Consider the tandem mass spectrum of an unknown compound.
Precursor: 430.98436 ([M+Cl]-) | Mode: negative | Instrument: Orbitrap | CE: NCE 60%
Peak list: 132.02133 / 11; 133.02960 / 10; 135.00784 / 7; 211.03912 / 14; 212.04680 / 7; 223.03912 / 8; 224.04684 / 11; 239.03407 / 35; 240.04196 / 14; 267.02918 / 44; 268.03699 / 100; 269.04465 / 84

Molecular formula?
C12H19Cl3O8
Proposed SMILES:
OCC1OC(OC2(CCl)OC(CCl)C(O)C2O)C(O)C(O)C1Cl
What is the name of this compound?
Trichlorogalactosucrose
